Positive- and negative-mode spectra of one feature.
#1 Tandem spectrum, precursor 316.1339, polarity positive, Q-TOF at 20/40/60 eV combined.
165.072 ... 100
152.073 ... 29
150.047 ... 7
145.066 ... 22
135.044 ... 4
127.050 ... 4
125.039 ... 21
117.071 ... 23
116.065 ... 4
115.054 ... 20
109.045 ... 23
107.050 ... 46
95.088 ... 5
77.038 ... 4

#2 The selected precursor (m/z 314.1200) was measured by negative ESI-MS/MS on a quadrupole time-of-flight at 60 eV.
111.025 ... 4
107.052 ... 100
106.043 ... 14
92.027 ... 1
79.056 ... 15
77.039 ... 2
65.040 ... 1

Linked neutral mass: 315.1266 from 316.1339 as [M+H]+, 315.1273 from 314.1200 as [M-H]-
- Which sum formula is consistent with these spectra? C18H18FNO3
- Formula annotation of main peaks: from the [M-H]- precursor, 111.025 C6H4FO-, 106.043 C7H6O-, 79.056 C6H7-
- Elucidated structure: O=C(Cc1cccc(O)c1)NC1CCCOc2c(F)cccc21
